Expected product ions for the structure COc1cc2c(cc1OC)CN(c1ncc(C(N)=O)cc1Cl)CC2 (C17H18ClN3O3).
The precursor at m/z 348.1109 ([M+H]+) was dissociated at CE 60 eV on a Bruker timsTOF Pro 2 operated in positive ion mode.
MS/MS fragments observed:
{"Mz": [77.039, 91.054, 103.054, 111.995, 115.054, 119.049, 121.065, 131.050, 134.072, 139.006, 146.072, 147.044, 155.001, 162.067, 167.001, 184.028],
 "RelativeIntensity": [0.30, 0.70, 0.78, 0.41, 0.34, 0.51, 0.35, 1.00, 0.33, 0.32, 0.84, 0.52, 0.39, 0.33, 0.39, 0.69]}
